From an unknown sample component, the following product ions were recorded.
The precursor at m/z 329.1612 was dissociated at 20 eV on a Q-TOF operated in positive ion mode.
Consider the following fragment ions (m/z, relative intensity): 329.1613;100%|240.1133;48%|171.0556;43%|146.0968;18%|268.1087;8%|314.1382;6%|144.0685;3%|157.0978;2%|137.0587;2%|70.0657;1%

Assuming [M+H]+, what neutral mass results? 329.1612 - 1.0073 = 328.1539 Da.
10 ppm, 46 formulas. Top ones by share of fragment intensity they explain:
C17H20N4O3 +1.2 ppm, 99%
C10H17FN10O2 +5.9 ppm, 62%
C13H16N10O +9.4 ppm, 50%
Most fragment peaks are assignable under C17H20N4O3, so it is kept (+1.2 ppm, RDBE 10).
Annotated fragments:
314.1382 C16H18N4O3+, loss of a methyl radical (CH3)
268.1087 C15H14N3O2+, loss of C2H7NO
240.1133 C14H14N3O+, loss of C3H7NO2
171.0556 C10H7N2O+, loss of C7H14N2O2
These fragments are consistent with N-methoxy-N-methyl-1-(1-phenyl-1H-imidazole-5-carbonyl)pyrrolidine-2-carboxamide, C17H20N4O3 (CON(C)C(=O)C1CCCN1C(=O)c1cncn1-c1ccccc1).
